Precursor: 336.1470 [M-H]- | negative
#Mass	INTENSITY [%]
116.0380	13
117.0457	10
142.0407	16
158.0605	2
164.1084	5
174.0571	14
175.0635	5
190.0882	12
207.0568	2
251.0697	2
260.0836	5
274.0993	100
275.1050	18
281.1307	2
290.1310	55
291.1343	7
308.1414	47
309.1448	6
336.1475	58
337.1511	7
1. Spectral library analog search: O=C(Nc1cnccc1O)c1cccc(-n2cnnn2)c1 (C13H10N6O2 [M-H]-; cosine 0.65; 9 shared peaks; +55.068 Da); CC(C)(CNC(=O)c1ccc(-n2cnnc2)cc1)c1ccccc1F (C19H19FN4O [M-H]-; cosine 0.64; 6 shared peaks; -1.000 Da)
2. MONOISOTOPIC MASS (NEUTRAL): 337.1539
3. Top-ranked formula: C18H19N5O2
4. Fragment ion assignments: 190.0882 C11H12NO2-; 174.0571 C10H8NO2-; 164.1084 C10H14NO-
5. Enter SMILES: CC(C)(C)c1ccc(O)c(NC(=O)c2cccc(-n3cnnn3)c2)c1
6. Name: N-(5-tert-butyl-2-hydroxyphenyl)-3-(1H-1,2,3,4-tetrazol-1-yl)benzamide
7. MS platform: Bruker timsTOF Pro 2
8. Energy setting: 20/40/60 eV combined
9. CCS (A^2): 189.0
